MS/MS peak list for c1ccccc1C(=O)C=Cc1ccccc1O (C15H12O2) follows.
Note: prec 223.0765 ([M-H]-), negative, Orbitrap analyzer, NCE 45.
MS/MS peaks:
93.0339 (18)
117.0339 (33)
119.0494 (2)
145.0286 (4)
193.0649 (6)
195.0805 (100)
221.0598 (10)
223.0754 (15)
